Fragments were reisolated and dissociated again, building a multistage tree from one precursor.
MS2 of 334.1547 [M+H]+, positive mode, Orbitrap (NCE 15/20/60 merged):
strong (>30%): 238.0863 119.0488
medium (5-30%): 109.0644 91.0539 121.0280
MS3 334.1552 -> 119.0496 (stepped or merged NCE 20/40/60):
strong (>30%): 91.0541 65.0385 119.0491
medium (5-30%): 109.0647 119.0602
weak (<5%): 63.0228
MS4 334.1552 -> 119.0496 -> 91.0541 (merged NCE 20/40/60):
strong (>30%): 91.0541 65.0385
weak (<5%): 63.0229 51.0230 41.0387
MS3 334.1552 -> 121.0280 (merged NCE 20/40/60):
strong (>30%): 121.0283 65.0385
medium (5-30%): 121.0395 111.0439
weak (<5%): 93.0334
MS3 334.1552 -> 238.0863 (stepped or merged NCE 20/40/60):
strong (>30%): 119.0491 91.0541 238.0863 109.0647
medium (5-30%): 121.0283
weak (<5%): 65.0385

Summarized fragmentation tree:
C20H20N3O2+ -(C12H13N3O)-> C8H7O+ -(CO)-> C7H7+
C20H20N3O2+ -(C5H8N2)-> C15H12NO2+
Which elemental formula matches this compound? C20H19N3O2
Molecular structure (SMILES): Cc1cccc(C(=O)Nc2ccc(C(=O)n3nc(C)cc3C)cc2)c1
